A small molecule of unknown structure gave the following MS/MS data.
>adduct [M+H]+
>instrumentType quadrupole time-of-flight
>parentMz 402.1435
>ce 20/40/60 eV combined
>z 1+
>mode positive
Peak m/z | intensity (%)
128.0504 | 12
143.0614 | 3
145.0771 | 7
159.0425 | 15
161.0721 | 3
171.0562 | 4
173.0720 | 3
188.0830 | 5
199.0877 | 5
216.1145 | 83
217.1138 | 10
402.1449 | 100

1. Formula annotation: C21H18F3N3O2
2. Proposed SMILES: CCNC(=O)c1cc(NC(=O)Cc2ccc(C(F)(F)F)cc2)nc2ccccc12
